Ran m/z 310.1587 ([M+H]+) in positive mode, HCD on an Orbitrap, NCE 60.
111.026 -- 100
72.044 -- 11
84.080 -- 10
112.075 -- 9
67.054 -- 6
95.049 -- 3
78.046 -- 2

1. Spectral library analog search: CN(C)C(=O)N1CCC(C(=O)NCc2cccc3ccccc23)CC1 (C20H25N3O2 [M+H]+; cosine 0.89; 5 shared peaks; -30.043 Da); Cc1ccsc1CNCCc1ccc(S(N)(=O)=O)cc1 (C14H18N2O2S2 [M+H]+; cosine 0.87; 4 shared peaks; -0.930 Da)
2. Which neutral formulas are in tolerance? C15H23N3O2S (+1.1 ppm), C10H18F3N7O (-3.5 ppm), C10H24ClN7S (+3.8 ppm), C12H21F6NO (-4.2 ppm), C14H28ClNO2S (-4.9 ppm); 15 CHNOPSFCl formulas within 5 ppm
3. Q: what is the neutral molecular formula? C15H23N3O2S
4. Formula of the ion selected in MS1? C15H24N3O2S+
5. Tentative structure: Cc1ccc(CNC(=O)C2CCN(C(=O)N(C)C)CC2)s1
